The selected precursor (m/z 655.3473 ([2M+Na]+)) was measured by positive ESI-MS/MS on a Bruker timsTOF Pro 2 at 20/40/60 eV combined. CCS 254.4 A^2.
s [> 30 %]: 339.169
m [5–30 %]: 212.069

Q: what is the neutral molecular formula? C18H24N2O3. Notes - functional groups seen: amide; lactam; alcohol; benzene ring; pyrrolidine. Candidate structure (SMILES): CC1(C)CCN(C(=O)C(C)(O)CN2Cc3ccccc3C2=O)C1.
